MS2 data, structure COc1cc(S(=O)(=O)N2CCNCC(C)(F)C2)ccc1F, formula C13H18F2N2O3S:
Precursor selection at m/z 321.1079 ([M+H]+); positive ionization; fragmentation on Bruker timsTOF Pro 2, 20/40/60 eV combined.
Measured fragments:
m/z (Th) | 70.0656 | 77.0391 | 82.0656 | 84.0813 | 95.0295 | 97.0454 | 97.0764 | 110.0167 | 111.0921 | 112.0998 | 125.0401 | 153.0462 | 189.0020 | 232.0442 | 301.1022 | 321.1081
Relative | 6 | 7 | 5 | 4 | 13 | 3 | 7 | 7 | 6 | 16 | 30 | 5 | 9 | 7 | 100 | 26
annotation | C4H8N+ | C6H5+ | C5H8N+ | C5H10N+ | C6H4F+ | C6H6F+ | C5H9N2+ | C6H3FO+ | C6H11N2+ | C6H12N2+ | C7H6FO+ | - | C7H6FO3S+ | C9H11FNO3S+ | C13H18FN2O3S+ | C13H19F2N2O3S+
